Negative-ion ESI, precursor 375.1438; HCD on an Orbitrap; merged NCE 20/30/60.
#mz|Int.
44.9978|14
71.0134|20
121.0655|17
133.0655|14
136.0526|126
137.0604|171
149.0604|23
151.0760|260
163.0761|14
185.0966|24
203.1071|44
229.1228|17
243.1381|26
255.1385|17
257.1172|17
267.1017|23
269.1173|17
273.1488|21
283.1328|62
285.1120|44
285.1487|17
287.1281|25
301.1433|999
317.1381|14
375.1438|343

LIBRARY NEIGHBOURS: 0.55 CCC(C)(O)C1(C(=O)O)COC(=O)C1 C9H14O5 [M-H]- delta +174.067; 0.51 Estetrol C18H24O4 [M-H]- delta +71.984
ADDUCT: [M-H]-
CANDIDATE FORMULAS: C20H24O7 (-3.0 ppm), C12H16F4N10 (+4.0 ppm), C14H28ClF2N2O3P (+4.4 ppm), C18H24ClF3N2O (-4.9 ppm); 53 CHNOPSFCl formulas within 5 ppm
FORMULA: C20H24O7
FRAGMENTS: 301.1433 C18H21O4-; 285.1120 C17H17O4-; 283.1328 C18H19O3-; 203.1071 C13H15O2-; 151.0760 C9H11O2-; 137.0604 C8H9O2-; 136.0526 C8H8O2-
CLASS: Terpene lactones
SMILES: C1=C(C)C2CC3OC(=O)CC4C(=C)C(O)C5(O)OCC34C5C2(C)C(O)C1=O
NAME: Ailanthone
MAIN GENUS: Ailanthus
